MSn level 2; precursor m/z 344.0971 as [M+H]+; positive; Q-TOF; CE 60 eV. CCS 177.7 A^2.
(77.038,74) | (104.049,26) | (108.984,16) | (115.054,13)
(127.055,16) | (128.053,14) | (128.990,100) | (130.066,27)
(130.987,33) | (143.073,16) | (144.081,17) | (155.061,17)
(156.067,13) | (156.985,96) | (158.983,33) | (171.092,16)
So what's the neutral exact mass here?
343.0888
Formulas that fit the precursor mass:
C12H20Cl2F5N (+1.5 ppm), C8H16ClF2N9S (-2.3 ppm), C17H20Cl2FNO (-2.3 ppm), C10H14ClN9O3 (-2.9 ppm), C18H15ClFN3O (+3.1 ppm); 82 CHNOPSFCl formulas within 10 ppm
So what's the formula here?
C18H15ClFN3O
Precursor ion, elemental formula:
C18H16ClFN3O+
Fragmentation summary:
156.985 C7H3ClFO+; 128.990 C6H3ClF+; 77.038 C6H5+
Peaks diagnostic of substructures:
77.038 = phenyl
Assigned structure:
O=C(NCCc1cnn(-c2ccccc2)c1)c1cc(Cl)ccc1F
